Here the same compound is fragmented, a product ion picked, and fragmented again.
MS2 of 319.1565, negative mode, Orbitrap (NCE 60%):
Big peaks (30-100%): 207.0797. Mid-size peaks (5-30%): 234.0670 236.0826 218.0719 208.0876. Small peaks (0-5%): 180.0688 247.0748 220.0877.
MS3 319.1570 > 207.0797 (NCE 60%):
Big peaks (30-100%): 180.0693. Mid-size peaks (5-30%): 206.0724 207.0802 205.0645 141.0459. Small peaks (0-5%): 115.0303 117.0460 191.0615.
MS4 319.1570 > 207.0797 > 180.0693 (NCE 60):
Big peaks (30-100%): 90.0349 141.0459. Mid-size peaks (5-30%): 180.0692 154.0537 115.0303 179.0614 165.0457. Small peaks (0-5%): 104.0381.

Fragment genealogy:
C19H19N4O- -(C6H10NO)-> C13H9N3- -(CHN)-> C12H8N2-
Which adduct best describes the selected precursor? [M-H]-. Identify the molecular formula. C19H20N4O. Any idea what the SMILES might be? CN1CCCC1C(=O)Nc1ccc(-c2nc3ccccc3[nH]2)cc1.
